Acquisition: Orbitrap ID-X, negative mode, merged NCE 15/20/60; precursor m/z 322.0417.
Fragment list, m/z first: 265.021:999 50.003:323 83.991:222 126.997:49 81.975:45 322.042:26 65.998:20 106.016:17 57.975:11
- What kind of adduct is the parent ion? [M-H]-
- Composition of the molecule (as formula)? C14H14ClN3O2S
- Annotation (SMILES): CNC(=O)c1nc(C(=O)NCCc2ccc(Cl)cc2)cs1
- What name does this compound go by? N4-[2-(4-CHLOROPHENYL)ETHYL]-N2-METHYL-1,3-THIAZOLE-2,4-DICARBOXAMIDE
